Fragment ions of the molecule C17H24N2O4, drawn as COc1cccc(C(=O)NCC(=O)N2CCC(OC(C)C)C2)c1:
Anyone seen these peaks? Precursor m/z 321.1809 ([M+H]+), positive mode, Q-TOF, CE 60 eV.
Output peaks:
strong (>30%): 135.0442 107.0493 92.0259 77.0387
medium (5-30%): 88.0756 79.0544 70.0653
weak (<5%): 82.0652
Ion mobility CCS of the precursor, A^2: 183.5
